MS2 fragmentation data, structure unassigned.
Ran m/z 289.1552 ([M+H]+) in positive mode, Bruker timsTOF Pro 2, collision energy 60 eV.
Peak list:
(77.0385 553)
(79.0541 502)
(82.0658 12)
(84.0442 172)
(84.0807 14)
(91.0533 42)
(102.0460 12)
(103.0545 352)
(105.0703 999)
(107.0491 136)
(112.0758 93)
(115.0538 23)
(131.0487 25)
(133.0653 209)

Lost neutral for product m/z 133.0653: C7H12N2O2. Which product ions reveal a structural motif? 91.0533 = benzyl/tropylium; 77.0385 = phenyl. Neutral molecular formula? C16H20N2O3. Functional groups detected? amide; lactam; benzene ring. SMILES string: CCN1CC(C(=O)NC2COc3ccccc3C2)CC1=O.
